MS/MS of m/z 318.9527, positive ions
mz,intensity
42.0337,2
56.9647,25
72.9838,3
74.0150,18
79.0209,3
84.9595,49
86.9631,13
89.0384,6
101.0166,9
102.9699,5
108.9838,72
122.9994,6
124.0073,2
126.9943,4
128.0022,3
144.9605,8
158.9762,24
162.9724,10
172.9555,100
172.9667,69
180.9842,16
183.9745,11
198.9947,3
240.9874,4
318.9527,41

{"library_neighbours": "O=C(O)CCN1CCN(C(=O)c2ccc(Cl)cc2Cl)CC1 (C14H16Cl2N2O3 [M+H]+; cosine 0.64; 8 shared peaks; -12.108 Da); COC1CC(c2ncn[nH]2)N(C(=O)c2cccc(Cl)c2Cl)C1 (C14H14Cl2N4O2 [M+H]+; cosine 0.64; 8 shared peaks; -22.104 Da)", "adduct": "[M+H]+", "candidate_formulas": "C11H8Cl2N2OS2 (-0.3 ppm), C9H10Cl2FO3PS (+1.5 ppm), C8H4FN4O3PS2 (+2.4 ppm), C7H6ClF2N2O4PS (+3.7 ppm); 24 CHNOPSFCl formulas within 5 ppm", "formula": "C11H8Cl2N2OS2", "precursor_ion": "C11H9Cl2N2OS2+", "smiles": "Cc1nnc(SCC(=O)c2ccc(Cl)c(Cl)c2)s1", "instrument": "Orbitrap ID-X, MSn scans merged into one pseudo-MS2", "collision_energy": "merged NCE 20/30/40/60"}
